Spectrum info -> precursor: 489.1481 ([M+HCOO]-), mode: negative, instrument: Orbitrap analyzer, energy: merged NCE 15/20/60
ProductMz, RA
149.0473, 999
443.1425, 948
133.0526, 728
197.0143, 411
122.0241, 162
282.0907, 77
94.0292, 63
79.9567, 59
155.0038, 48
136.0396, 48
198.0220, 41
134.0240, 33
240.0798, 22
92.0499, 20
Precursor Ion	C19H29N4O7S2-
Fragments	443.1425 C18H27N4O5S2-, 282.0907 C12H16N3O3S-, 79.9567 O3S-
Neutral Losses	CH2O2 (formic acid from the adduct) to 443.1425
Formula	C18H28N4O5S2
Rdbe	7
Groups	amide; sulfonamide; benzene ring; piperazine
Smiles	CC(=O)Nc1ccc(S(=O)(=O)N2CCN(S(=O)(=O)N3CCCCCC3)CC2)cc1
